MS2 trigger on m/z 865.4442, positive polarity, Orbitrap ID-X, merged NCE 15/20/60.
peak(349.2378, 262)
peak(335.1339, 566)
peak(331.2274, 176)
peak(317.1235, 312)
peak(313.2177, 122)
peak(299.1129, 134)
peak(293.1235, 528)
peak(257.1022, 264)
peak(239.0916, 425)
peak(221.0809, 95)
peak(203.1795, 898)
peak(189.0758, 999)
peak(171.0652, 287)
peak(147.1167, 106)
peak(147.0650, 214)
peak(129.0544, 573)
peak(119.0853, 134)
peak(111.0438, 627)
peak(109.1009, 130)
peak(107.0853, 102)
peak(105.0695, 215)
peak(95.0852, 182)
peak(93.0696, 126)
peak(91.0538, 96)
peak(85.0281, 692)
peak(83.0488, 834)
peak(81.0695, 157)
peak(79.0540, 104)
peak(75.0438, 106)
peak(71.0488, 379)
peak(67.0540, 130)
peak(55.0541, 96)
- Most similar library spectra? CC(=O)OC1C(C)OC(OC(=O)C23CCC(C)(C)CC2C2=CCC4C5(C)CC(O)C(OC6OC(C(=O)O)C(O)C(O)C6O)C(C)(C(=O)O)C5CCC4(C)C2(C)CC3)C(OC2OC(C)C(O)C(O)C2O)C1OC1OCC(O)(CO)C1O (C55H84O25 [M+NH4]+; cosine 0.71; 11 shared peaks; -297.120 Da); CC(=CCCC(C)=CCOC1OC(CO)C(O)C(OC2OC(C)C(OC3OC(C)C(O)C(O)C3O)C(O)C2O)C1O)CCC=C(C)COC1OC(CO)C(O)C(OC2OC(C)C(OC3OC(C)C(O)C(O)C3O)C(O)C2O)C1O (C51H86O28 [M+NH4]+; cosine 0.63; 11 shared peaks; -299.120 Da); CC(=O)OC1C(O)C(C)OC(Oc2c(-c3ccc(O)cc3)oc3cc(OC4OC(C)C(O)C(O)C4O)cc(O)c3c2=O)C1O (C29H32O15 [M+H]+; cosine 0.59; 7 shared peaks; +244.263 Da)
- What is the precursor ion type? [M+H]+
- So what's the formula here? C41H68O19
- Formula, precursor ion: C41H69O19+
- Which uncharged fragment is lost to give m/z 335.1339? C27H46O10
- Substructures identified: ester, alcohol
- Any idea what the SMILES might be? C=CC(C)(O)CCC=C(C)CCC=C(C)COC1OC(C)C(OC2OC(C)C(OC3OC(C)C(OC4OC(C)C(OC(C)=O)C(O)C4O)C(O)C3O)C(O)C2O)C(O)C1O
